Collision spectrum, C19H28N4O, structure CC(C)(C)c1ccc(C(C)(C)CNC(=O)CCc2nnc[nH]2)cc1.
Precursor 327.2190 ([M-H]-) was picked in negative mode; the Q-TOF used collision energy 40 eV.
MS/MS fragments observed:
122.036 (100.0) C5H4N3O-; 327.221 (88.9) C19H27N4O-; 94.042 (56.6) C4H4N3-; 152.070 (6.3) C6H8N4O-; 151.062 (5.5) C6H7N4O-; 95.025 (3.9); 96.057 (3.1) C4H6N3-
